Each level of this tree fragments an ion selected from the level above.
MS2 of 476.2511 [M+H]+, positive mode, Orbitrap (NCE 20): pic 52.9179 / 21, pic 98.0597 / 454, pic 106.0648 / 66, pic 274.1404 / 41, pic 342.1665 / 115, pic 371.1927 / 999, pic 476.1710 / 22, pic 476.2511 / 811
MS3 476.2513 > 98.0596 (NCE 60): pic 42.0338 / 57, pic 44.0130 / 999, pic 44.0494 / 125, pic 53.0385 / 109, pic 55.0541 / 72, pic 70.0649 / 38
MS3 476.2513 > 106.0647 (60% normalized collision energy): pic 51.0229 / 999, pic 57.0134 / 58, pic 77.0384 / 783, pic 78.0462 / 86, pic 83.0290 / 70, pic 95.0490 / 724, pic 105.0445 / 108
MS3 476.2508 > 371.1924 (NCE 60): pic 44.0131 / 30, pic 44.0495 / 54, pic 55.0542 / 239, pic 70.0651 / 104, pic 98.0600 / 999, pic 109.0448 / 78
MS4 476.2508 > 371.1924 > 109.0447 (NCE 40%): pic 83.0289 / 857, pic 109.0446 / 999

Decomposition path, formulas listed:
C29H32F2N3O+ -(C24H24F2N2)-> C5H8NO+
C29H32F2N3O+ -(C22H24F2N2O)-> C7H8N+
C29H32F2N3O+ -(C7H7N)-> C22H25F2N2O+ -(C15H19FN2O)-> C7H6F+
Give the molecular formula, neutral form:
C29H31F2N3O
Classification:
Benzene and substituted derivatives / Diphenylmethanes
Identified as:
Fluspirilene
Structure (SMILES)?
O=C1NCN(c2ccccc2)C12CCN(CCCC(c1ccc(F)cc1)c1ccc(F)cc1)CC2
